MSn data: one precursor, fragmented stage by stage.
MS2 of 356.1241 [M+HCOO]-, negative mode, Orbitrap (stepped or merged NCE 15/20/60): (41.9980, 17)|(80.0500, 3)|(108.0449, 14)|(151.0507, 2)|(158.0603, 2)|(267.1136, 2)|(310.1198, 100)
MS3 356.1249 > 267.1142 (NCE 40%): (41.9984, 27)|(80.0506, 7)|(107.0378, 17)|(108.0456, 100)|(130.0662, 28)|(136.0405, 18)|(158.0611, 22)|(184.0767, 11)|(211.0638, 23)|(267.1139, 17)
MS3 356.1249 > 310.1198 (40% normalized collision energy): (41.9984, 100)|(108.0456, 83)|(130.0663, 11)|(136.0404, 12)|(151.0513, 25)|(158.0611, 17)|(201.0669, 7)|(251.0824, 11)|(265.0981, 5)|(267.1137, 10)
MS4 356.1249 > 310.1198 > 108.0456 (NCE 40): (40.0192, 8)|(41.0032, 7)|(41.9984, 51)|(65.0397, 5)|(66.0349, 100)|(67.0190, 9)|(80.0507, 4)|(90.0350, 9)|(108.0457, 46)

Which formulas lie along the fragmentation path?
C18H18N3O5- -(C2H3NO3)-> C16H15N2O2-
C18H18N3O5- -(CH2O2)-> C17H16N3O3- -(C11H10N2O2)-> C6H6NO-
Write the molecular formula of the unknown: C17H17N3O3. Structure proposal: Cc1cc(C(=O)N2Cc3ccccc3CC2C(N)=O)cc(=O)[nH]1.
